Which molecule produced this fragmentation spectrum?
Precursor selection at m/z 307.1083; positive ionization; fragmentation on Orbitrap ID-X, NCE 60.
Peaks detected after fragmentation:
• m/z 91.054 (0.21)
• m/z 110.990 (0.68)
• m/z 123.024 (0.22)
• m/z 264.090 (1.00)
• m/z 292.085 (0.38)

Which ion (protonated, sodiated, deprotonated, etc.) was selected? [M+H]+
Which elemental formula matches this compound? C18H14N2O3
Candidate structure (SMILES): c1ccc2c3oc(-c4ccc(OC)cc4)nc3c(=O)n(C)c2c1
Assigned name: 2-(4-methoxyphenyl)-5-methyl[1,3]oxazolo[4,5-c]quinolin-4(5H)-one
